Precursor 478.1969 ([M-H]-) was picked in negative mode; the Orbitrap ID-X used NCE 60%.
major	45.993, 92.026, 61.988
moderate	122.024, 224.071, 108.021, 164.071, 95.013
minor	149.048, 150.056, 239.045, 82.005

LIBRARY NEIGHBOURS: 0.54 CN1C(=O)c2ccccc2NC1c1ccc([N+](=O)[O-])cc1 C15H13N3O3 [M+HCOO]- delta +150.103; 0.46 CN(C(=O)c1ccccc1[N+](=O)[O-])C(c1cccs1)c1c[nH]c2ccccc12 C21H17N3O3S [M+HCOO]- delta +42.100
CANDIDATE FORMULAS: C15H31F2N5O10 (+0.6 ppm), C16H27F2N9O6 (-2.2 ppm), C26H29N3O6 (-3.0 ppm), C18H38FNO8S2 (+3.9 ppm), C26H35ClFNO2S (-4.0 ppm); 112 CHNOPSFCl formulas within 5 ppm
FORMULA: C26H29N3O6
FRAGMENTS: 224.071 C14H10NO2-; 122.024 C6H4NO2-; 45.993 NO2-
SMILES: COC(=O)C1=C(C)NC(C)=C(C(=O)OCCN(C)Cc2ccccc2)C1c1cccc([N+](=O)[O-])c1
NAME: Nicardipine
